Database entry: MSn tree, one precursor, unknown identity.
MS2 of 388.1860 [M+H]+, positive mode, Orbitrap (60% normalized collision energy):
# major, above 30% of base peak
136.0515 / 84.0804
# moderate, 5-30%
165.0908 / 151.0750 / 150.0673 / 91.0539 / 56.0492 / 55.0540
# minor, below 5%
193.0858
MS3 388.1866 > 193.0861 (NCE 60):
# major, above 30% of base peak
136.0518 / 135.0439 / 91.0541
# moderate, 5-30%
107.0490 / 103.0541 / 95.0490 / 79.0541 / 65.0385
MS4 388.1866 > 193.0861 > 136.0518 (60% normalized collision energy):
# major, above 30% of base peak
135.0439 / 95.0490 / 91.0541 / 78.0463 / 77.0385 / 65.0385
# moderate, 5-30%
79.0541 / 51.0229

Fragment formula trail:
C20H26N3O5+ -(C9H13N3O2)-> C11H13O3+ -(C3H5O)-> C8H8O2+
1. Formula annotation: C20H25N3O5
2. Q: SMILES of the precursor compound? COc1cccc(CCC(=O)N2CCC(n3cc(C(=O)O)cn3)CC2)c1OC
